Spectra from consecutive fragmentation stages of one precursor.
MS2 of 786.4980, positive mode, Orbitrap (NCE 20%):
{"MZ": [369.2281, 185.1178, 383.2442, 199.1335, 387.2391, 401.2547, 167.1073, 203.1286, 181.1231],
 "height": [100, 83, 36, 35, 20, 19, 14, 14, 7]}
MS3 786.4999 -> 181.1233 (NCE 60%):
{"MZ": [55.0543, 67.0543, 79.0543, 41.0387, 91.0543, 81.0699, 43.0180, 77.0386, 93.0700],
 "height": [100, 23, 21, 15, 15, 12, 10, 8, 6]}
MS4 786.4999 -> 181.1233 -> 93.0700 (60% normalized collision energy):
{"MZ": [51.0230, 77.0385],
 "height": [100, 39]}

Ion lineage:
C41H72NO13+ -(C30H55NO11)-> C11H17O2+ -(C4H8O2)-> C7H9+
1. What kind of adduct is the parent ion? [M+NH4]+
2. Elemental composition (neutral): C41H68O13
3. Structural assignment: CCC(O)CC1CCC(C(C)C(=O)OC(C)CC2CCC(C(C)C(=O)OC(C)CC3CCC(C(C)C(=O)OC(C)CC4CCC(C(C)C(=O)O)O4)O3)O2)O1
